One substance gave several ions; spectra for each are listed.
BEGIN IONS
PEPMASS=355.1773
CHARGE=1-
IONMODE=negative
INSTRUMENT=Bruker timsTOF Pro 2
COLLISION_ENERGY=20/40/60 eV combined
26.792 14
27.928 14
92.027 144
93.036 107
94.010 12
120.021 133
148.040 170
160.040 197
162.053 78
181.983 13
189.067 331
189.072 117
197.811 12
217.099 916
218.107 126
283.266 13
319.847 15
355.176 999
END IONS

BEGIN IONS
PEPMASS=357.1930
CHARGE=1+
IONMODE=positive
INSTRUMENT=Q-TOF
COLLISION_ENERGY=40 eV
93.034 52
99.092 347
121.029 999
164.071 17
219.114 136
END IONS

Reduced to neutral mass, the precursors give 356.1846 from 355.1773 as [M-H]-; 356.1857 from 357.1930 as [M+H]+.
Question: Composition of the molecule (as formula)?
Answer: C19H24N4O3
Question: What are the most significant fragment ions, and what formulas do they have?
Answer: from the [M-H]- precursor, 217.099 C12H13N2O2-, 189.067 C10H9N2O2-, 160.040 C9H6NO2-, 148.040 C8H6NO2-, 120.021 C5H2N3O-
Question: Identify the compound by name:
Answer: 4-{4-[(3-cyclopentyl-1,2,4-oxadiazol-5-yl)methyl]piperazine-1-carbonyl}phenol
Question: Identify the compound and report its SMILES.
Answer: O=C(c1ccc(O)cc1)N1CCN(Cc2nc(C3CCCC3)no2)CC1
